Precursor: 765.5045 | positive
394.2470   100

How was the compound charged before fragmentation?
[2M+Na]+
Give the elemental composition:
C22H33N3O2
MS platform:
Bruker timsTOF Pro 2
Energy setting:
60 eV
CCS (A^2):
294.2
